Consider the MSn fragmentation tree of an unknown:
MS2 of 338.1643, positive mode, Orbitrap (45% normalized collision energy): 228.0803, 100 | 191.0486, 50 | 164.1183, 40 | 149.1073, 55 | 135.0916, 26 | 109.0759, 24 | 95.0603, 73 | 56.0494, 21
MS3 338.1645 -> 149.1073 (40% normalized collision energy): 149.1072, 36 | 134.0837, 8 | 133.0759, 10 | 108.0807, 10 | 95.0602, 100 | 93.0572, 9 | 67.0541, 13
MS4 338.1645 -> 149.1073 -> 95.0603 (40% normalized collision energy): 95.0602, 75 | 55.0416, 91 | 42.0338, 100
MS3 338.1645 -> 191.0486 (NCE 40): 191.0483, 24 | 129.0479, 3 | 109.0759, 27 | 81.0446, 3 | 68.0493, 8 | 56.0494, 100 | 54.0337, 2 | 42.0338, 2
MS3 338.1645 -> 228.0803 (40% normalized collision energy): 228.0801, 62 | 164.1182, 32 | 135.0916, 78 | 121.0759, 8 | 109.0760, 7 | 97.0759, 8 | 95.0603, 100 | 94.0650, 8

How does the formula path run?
C15H24N5O2S+ -(C6H11N3O2S)-> C9H13N2+ -(C4H6)-> C5H7N2+
C15H24N5O2S+ -(C6H10N2)-> C9H14N3O2S+
- What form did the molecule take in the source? [M+H]+
- Empirical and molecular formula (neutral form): C15H23N5O2S
- Structure, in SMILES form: CCn1cc(S(=O)(=O)N2CCCC(c3ccn(C)n3)C2)nc1C
